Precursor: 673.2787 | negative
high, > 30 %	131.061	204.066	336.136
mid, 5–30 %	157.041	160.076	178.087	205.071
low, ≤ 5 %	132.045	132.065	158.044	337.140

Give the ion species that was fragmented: [2M-H]-
Neutral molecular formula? C19H19N3O3
Fragment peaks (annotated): 336.136 C19H18N3O3-; 204.066 C11H10NO3-; 131.061 C8H7N2-
Functional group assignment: carboxylic acid, amide, benzene ring, pyrazole
Give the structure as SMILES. c1(NC(=O)Cc2n[nH]c3ccccc23)ccc(CC(C)C(=O)O)cc1
Instrument: Bruker timsTOF Pro 2
Which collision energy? 60 eV
Collision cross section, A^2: 252.0
